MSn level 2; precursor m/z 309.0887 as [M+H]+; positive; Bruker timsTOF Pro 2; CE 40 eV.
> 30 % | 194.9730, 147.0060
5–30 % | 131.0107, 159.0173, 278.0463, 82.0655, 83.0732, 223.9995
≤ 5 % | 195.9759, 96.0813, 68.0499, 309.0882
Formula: C12H15F3N2O2S
Groups: secondary amine; sulfonamide; benzene ring; pyrrolidine; aryl fluoride
Smiles: CNCC1CCN(S(=O)(=O)c2ccc(F)c(F)c2F)C1
